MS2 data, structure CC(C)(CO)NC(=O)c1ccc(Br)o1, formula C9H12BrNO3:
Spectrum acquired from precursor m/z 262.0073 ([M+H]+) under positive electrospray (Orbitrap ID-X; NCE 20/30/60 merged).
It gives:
189.950:100[C5H5BrNO2+] 172.923:70[C5H2BrO2+] 116.933:10[C3H2Br+] 73.065:7[C4H9O+] 262.007:7[C9H13BrNO3+] 55.054:7[C4H7+] 66.010:4[C4H2O+] 118.949:4[C3H4Br+] 44.013:3[CH2NO+]
